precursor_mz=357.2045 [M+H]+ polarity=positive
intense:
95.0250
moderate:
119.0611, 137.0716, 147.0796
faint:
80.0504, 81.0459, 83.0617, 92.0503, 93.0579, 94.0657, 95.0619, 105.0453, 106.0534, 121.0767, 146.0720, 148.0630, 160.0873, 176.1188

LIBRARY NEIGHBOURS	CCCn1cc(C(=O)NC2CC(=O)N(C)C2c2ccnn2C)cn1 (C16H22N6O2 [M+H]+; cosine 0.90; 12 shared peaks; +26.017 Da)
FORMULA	C18H24N6O2
FRAGMENTS	146.0720 C8H8N3+; 137.0716 C7H9N2O+; 121.0767 C7H9N2+; 119.0611 C7H7N2+; 95.0619 C5H7N2+; 95.0250 C4H3N2O+; 94.0657 C6H8N+
SMILES	CCCn1cc(C(=O)NC2CC(=O)N(C3CC3)C2c2ccnn2C)cn1
NAME	N-[(2R,3R)-1-cyclopropyl-2-(1-methyl-1H-pyrazol-5-yl)-5-oxopyrrolidin-3-yl]-1-propyl-1H-pyrazole-4-carboxamide
INSTRUMENT	Bruker timsTOF Pro 2
COLLISION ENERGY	60 eV
CCS	195.9
